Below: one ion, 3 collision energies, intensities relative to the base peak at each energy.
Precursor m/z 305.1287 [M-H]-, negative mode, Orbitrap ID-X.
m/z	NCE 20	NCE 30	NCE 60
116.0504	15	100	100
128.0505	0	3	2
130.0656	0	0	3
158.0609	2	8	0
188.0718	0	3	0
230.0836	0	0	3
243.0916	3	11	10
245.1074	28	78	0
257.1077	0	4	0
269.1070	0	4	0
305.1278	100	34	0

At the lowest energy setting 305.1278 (C19H17N2O2-) is the base peak; at the highest, 116.0504 (C8H6N-) is.
fragments	245.1074 C17H13N2-; 243.0916 C17H11N2-; 116.0504 C8H6N-
formula	C19H18N2O2
class	Organoheterocyclic compounds > Indoles and derivatives > Indoles
smiles	OCC(O)C(c1c[nH]c2ccccc12)c1c[nH]c2ccccc12
name	Fusarindole B
